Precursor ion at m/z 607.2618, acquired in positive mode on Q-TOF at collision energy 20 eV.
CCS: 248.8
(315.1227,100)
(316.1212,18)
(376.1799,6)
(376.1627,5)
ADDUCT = [2M+Na]+
FORMULA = C14H20N4OS
PRECURSOR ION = C28H40N8NaO2S2+
